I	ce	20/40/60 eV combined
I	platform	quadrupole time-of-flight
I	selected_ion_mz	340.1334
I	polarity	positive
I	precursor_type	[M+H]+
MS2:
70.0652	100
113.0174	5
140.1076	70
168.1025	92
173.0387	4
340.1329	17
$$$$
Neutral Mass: 339.1253
Precursor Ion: C15H22N3O4S+
Fragments: 168.1025 C9H14NO2+; 140.1076 C8H14NO+; 113.0174 C4H5N2S+; 70.0652 C4H8N+
Diagnostic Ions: 70.0652 = pyrrolinium (proline/pyrrolidine immonium)
Formula: C15H21N3O4S
Rdbe: 7
Groups: ester, amide, methoxy, pyrrolidine, thiazole
Name: methyl 2-{2-[1-(2-methylpropanoyl)pyrrolidine-2-amido]-1,3-thiazol-4-yl}acetate
Smiles: COC(=O)Cc1csc(NC(=O)C2CCCN2C(=O)C(C)C)n1
